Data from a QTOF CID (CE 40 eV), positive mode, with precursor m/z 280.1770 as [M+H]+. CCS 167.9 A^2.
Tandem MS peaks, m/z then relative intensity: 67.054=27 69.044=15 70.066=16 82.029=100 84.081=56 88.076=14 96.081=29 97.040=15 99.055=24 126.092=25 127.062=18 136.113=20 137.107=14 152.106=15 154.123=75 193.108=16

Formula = C13H21N5O2
Name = N-[(1R,2S)-2-(3-hydroxypyrrolidin-1-yl)cyclopentyl]-1-methyl-1H-1,2,3-triazole-5-carboxamide
Smiles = Cn1nncc1C(=O)NC1CCCC1N1CCC(O)C1
